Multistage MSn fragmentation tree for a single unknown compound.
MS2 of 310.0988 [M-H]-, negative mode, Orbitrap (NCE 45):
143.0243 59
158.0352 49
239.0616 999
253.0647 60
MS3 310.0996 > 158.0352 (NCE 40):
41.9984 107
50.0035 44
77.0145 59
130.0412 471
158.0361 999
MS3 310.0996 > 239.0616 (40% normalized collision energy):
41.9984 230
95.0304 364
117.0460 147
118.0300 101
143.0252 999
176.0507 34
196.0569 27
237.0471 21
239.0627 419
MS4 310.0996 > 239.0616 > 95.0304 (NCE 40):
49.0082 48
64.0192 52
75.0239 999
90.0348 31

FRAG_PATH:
C17H13FN3O2- -(C9H9FO)-> C8H4N3O-
Q: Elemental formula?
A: C17H14FN3O2
Q: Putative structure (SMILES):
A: CCc1nnc(-c2ccc(NC(=O)c3ccc(F)cc3)cc2)o1
